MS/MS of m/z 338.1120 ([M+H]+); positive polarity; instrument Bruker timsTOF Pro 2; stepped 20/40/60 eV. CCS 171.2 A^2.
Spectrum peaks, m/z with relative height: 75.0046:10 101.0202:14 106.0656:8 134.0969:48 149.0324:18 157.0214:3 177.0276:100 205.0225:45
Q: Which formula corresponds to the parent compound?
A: C16H14F3N3O2
Q: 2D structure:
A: CC1Cc2ccccc2N1C(=O)Cn1nc(C(F)(F)F)ccc1=O
